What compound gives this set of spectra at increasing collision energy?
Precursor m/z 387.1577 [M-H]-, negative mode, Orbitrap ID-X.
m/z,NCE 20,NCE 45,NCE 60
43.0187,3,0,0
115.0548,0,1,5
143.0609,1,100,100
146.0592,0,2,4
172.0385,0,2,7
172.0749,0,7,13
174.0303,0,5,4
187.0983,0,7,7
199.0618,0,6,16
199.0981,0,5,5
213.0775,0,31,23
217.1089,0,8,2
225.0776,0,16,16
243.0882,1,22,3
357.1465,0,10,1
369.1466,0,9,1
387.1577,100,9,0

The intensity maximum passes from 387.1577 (C21H19N6O2-) at low energy to 143.0609 (C9H7N2-) at high energy.
FRAGMENTS	357.1465 C20H17N6O-; 243.0882 C12H11N4O2-; 225.0776 C12H9N4O-; 213.0775 C11H9N4O-; 199.0618 C10H7N4O-; 172.0749 C9H8N4-; 143.0609 C9H7N2-
FORMULA	C21H20N6O2
SMILES	O=C(Nc1ccc2nc(N3CCOCC3)[nH]c2c1)c1cn[nH]c1-c1ccccc1
